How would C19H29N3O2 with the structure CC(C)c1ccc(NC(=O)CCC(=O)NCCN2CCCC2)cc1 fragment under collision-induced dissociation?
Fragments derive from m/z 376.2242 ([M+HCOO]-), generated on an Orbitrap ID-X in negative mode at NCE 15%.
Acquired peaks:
big peaks (>30%):
195.1129 [C10H15N2O2-],330.2177 [C19H28N3O2-]
mid-size peaks (5-30%):
44.9977,134.0968 [C9H12N-]
